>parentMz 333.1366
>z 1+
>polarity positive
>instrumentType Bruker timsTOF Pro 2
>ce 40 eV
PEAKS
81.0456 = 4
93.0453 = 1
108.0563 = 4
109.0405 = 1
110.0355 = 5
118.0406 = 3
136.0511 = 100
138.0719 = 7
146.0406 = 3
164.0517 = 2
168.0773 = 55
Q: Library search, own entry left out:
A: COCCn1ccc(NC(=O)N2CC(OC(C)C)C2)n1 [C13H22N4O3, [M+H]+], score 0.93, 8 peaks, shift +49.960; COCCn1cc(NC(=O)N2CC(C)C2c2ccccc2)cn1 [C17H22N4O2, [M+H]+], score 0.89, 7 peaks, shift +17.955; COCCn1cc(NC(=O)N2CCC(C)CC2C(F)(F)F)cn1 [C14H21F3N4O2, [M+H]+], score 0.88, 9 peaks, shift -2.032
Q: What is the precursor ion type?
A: [M+H]+
Q: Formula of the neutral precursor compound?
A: C16H17FN4O3
Q: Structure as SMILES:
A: COCCn1ccc(NC(=O)C(=O)N2CCc3cccc(F)c32)n1
